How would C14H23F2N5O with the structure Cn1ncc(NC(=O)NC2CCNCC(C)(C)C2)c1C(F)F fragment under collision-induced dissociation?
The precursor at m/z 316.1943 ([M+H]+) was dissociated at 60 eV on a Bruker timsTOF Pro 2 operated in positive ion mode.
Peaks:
84.081/15.0, 96.081/6.2, 97.101/8.2, 98.097/14.7, 109.102/6.5, 126.128/100.0, 128.063/10.4, 154.041/18.6
